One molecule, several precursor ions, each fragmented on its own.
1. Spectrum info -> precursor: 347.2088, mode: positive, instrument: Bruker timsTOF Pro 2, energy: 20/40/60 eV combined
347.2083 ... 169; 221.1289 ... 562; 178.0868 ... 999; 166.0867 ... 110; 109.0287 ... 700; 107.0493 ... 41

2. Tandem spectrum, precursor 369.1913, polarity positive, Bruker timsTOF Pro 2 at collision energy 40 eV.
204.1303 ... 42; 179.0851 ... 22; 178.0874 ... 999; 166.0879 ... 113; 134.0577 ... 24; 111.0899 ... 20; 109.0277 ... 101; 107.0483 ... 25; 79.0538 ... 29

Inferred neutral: 346.2015 from 347.2088 as [M+H]+; 346.2021 from 369.1913 as [M+Na]+
FORMULA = C18H26N4O3
FRAGMENTS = from the [M+H]+ precursor, 221.1289 C12H17N2O2+, 178.0868 C10H12NO2+, 166.0867 C9H12NO2+, 109.0287 C6H5O2+
SMILES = Cc1ccoc1C(=O)N1CCCN(Cc2noc(C(C)(C)C)n2)CC1
